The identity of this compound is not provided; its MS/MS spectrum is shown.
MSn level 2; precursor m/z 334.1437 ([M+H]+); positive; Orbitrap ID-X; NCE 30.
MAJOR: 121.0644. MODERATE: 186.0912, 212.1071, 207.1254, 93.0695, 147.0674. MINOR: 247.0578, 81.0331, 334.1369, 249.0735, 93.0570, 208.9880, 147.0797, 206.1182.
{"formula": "C21H19NO3", "smiles": "CC(Oc1ccccc1)C(=O)Nc1ccccc1Oc1ccccc1"}
